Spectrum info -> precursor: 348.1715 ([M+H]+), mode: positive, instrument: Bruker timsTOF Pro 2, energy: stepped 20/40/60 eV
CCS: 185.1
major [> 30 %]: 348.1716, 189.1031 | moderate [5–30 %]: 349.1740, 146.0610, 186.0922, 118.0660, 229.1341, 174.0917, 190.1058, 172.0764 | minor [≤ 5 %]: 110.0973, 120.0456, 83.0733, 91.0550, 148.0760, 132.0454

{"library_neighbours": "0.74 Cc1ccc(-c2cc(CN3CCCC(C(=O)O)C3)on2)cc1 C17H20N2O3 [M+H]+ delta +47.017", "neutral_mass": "347.1634", "candidate_formulas": "C21H21N3O2 (+2.4 ppm), C13H25N5O4S (+4.3 ppm), C16H22ClN7 (+4.9 ppm); 52 CHNOPSFCl formulas within 10 ppm", "formula": "C21H21N3O2", "precursor_ion": "C21H22N3O2+", "groups": "tertiary amine, nitrile, benzene ring, piperidine", "smiles": "N#Cc1cccc(OCCN2CCCC(c3nc4ccccc4o3)C2)c1"}
